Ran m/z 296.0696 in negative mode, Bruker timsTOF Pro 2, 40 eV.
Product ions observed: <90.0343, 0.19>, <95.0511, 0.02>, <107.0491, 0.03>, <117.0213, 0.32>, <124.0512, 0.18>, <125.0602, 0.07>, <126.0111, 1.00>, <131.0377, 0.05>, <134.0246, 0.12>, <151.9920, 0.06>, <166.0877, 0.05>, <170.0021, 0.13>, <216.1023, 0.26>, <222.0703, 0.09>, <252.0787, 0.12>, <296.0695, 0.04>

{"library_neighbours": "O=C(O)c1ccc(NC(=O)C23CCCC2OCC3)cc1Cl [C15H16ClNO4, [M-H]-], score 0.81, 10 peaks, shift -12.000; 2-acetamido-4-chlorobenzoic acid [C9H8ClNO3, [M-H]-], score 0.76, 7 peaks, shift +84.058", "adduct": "[M-H]-", "candidate_formulas": "C14H16ClNO4 (+0.3 ppm), C15H11F4NO (-2.7 ppm), C8H17ClN5O3P (+3.8 ppm), C7H10F3N7O3 (-9.6 ppm); 43 CHNOPSFCl formulas within 10 ppm", "formula": "C14H16ClNO4", "rdbe": "7", "smiles": "O=C(CCC1CCCO1)Nc1ccc(C(=O)O)c(Cl)c1"}
